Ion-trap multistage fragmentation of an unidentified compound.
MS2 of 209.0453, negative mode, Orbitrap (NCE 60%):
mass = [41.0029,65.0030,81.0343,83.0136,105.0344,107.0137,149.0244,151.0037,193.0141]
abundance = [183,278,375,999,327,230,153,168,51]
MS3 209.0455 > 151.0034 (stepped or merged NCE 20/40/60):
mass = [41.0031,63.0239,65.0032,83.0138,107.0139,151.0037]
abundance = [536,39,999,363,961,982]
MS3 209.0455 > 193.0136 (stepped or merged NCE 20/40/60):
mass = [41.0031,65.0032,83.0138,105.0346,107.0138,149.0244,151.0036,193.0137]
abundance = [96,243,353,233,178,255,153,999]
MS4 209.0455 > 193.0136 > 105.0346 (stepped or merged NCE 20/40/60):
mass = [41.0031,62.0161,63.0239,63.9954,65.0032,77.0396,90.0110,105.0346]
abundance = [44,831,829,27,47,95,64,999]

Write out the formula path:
C10H9O5- -(C3H6O)-> C7H3O4-
C10H9O5- -(CH4)-> C9H5O5- -(C2O4)-> C7H5O-
- What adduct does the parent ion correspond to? [M-H]-
- what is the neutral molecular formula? C10H10O5
- What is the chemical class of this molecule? Carbonyl compounds
- Compound: 2,4-Diacetylphloroglucinol
- Elucidated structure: O=C(C)c1c(O)cc(O)c(C(C)=O)c1O
